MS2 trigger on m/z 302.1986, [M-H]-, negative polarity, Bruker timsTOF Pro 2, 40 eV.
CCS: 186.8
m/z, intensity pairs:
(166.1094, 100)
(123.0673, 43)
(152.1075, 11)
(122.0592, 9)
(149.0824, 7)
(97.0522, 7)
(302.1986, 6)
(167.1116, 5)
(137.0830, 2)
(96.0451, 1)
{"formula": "C16H25N5O", "smiles": "Cc1n[nH]c(N2CCN(C(=O)CC3CC4CCC3C4)CC2)n1", "name": "2-{bicyclo[2.2.1]heptan-2-yl}-1-[4-(3-methyl-1H-1,2,4-triazol-5-yl)piperazin-1-yl]ethan-1-one"}
